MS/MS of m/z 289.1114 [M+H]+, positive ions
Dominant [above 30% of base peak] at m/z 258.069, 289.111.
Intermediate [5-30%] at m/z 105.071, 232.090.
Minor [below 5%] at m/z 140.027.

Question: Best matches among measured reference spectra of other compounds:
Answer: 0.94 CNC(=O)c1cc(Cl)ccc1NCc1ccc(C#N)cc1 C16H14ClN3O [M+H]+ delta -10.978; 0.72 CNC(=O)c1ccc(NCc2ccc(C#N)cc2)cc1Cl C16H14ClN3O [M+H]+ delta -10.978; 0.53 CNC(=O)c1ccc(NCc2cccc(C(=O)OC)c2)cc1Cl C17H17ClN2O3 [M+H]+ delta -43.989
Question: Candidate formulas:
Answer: C13H18ClFN2O2 (+0.1 ppm), C16H17ClN2O (+4.1 ppm), C11H17FN4O2S (-5.2 ppm); 36 CHNOPSFCl formulas within 10 ppm
Question: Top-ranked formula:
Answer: C16H17ClN2O
Question: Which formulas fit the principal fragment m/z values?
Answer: 258.069 C15H13ClNO+, 232.090 C14H15ClN+, 140.027 C7H7ClN+, 105.071 C8H9+
Question: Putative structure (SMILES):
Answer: CNC(=O)c1ccc(NCc2cccc(C)c2)cc1Cl
Question: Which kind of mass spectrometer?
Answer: Bruker timsTOF Pro 2
Question: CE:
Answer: 20 eV
